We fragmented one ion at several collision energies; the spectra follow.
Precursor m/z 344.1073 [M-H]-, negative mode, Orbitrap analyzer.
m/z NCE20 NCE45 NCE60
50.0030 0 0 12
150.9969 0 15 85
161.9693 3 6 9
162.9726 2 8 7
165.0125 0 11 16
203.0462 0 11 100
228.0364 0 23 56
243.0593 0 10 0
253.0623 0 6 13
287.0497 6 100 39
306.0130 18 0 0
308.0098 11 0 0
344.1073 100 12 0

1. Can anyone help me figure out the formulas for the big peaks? 287.0497 C14H11N2O3S-, 243.0593 C13H11N2OS-, 228.0364 C12H8N2OS-, 165.0125 C7H5N2OS-, 150.9969 C6H3N2OS-
2. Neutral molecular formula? C17H19N3O3S
3. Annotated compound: METHYL 4-({5-ETHYL-4H,5H,6H,7H-[1,3]THIAZOLO[5,4-C]PYRIDIN-2-YL}CARBAMOYL)BENZOATE
4. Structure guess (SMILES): CCN1CCc2nc(NC(=O)c3ccc(C(=O)OC)cc3)sc2C1
